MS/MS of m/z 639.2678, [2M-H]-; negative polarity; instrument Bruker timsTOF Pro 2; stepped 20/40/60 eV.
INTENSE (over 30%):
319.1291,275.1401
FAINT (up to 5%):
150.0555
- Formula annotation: C16H20N2O5
- Proper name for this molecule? 2-(1-{4-oxo-4H,5H,6H,7H,8H-furo[3,2-c]azepine-3-carbonyl}piperidin-2-yl)acetic acid
- Assigned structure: O=C(O)CC1CCCCN1C(=O)c1coc2c1C(=O)NCCC2
